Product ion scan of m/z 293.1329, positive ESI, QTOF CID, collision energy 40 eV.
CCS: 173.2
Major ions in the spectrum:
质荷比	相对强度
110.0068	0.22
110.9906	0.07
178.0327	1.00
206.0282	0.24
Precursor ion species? [M+H]+
Assign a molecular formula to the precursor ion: C15H21N2O2S+
Which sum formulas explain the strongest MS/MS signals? 206.0282 C10H8NO2S+, 178.0327 C9H8NOS+
Fragment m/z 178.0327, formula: C9H8NOS+
Which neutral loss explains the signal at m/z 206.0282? C5H13N
Neutral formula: C15H20N2O2S
Number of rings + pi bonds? 7
Please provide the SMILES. CCC(C)(C)NC(=O)Cc1nc(-c2ccsc2)oc1C
